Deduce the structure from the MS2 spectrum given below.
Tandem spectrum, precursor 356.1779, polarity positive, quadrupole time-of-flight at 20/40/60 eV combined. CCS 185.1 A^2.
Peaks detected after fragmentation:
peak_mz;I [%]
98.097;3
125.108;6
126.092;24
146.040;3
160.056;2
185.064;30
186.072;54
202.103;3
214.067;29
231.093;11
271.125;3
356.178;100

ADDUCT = [M+H]+
FORMULA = C20H22FN3O2
SMILES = Fc1ccc2nc(C3CC3)cc(C(=O)NC(C)CN3CCCC3=O)c2c1
NAME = 2-cyclopropyl-6-fluoro-N-[1-(2-oxopyrrolidin-1-yl)propan-2-yl]quinoline-4-carboxamide
